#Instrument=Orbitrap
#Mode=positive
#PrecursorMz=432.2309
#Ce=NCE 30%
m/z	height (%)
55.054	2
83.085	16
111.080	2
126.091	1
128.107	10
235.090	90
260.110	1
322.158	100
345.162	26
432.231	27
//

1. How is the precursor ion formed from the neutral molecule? [M+H]+
2. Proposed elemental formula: C23H33N3O3S
3. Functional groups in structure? amide, tertiary amine, benzene ring, morpholine, thiazole
4. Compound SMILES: CCOc1cccc2sc(N(CCCN3CCOCC3)C(=O)C3CCCCC3)nc12
